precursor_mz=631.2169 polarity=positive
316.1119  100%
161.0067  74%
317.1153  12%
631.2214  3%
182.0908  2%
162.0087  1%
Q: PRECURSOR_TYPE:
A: [2M+H]+
Q: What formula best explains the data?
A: C16H17N3O2S
Q: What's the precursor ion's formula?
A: C32H35N6O4S2+
Q: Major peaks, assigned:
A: 161.0067 C9H5OS+
Q: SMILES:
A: C12CCN(C(=O)c3csc4ccccc34)CC1NC(=O)N2C
Q: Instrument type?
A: Bruker timsTOF Pro 2
Q: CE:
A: 20/40/60 eV combined
Q: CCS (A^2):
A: 243.6
